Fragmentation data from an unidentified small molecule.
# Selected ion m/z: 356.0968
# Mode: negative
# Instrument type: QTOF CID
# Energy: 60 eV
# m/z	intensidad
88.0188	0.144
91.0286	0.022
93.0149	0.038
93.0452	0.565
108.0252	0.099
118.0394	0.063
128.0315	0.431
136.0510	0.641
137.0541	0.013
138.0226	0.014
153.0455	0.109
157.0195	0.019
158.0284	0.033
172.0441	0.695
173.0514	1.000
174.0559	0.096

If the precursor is [M-H]-, then M = 356.0968 + 1.0073 = 357.1041 Da.
Elemental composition C17H13F2N5O2 (+1.0 ppm, RDBE 13), picked from 95 formulas within 10 ppm.
Explained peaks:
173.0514 C10H6FN2-, loss of C7H6FN3O2
153.0455 C10H5N2-, loss of C7H7F2N3O2
136.0510 C6H6N3O-, loss of C11H6F2N2O
118.0394 C6H4N3-, loss of C11H8F2N2O2
93.0452 C5H5N2-, loss of C12H7F2N3O2
93.0149 C6H2F-, loss of C11H10FN5O2
88.0188 C6H2N-, loss of C11H10F2N4O2
Top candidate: 5-[1-(2,4-difluorophenyl)-5-methyl-1H-pyrazole-4-amido]pyridine-2-carboxamide, C17H13F2N5O2, SMILES Cc1c(C(=O)Nc2ccc(C(N)=O)nc2)cnn1-c1ccc(F)cc1F
